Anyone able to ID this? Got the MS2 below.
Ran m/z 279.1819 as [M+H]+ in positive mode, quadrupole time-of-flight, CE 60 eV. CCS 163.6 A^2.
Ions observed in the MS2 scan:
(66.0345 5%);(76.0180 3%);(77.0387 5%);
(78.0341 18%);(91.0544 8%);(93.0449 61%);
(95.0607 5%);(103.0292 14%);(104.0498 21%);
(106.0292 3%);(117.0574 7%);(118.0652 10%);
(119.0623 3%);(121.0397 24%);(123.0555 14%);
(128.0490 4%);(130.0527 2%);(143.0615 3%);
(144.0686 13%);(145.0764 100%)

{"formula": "C14H22N4O2", "smiles": "c1cnc(NC(C)C)c(C(=O)N(CC(N)=O)C(C)C)c1", "name": "2-[N-(propan-2-yl)-1-{2-[(propan-2-yl)amino]pyridin-3-yl}formamido]acetamide"}
